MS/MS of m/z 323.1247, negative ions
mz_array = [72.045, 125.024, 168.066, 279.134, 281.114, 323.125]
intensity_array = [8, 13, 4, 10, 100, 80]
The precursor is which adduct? [M-H]-
Which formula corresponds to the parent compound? C15H20N2O6
Can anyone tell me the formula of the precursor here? C15H19N2O6-
Give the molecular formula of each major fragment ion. 281.114 C13H17N2O5-; 279.134 C14H19N2O4-; 125.024 C6H5O3-
Q: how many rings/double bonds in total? 7
Structure, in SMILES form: CC(=O)N(CC(=O)O)CC1CN(C(=O)c2ccoc2C)CCO1
Library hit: 2-(N-{[4-(2-methylfuran-3-carbonyl)morpholin-2-yl]methyl}acetamido)acetic acid
Which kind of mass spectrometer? Bruker timsTOF Pro 2
CE: 20 eV
CCS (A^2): 183.9
